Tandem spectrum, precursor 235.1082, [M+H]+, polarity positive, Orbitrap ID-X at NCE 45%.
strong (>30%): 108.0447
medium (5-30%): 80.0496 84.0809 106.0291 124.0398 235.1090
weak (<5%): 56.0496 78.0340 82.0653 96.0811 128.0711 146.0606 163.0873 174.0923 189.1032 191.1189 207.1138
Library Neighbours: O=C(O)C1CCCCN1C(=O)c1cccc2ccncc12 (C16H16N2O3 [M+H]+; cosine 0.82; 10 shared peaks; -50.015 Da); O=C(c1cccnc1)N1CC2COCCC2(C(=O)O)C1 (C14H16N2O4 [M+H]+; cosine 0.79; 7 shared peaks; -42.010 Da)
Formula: C12H14N2O3
Diagnostic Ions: 84.0809 = tetrahydropyridinium (piperidine type)
Smiles: O=C(O)C1CCCCN1C(=O)c1cccnc1
